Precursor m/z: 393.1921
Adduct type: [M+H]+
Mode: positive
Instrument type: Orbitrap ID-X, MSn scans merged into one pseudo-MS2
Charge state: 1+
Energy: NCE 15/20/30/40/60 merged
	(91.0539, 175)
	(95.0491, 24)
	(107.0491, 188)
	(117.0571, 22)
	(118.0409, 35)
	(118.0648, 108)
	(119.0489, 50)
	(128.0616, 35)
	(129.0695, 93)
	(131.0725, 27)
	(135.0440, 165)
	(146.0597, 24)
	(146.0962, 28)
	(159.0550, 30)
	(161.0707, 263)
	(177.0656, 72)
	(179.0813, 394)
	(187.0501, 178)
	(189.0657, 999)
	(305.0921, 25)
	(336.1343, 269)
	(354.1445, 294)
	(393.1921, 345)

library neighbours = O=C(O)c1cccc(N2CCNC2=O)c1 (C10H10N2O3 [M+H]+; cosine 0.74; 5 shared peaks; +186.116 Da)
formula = C22H24N4O3
diagnostic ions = 91.0539 = benzyl/tropylium
groups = amide, urea, benzene ring
smiles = CN(Cc1ccc(C(=O)NC2CC2)cc1)C(=O)c1cccc(N2CCNC2=O)c1
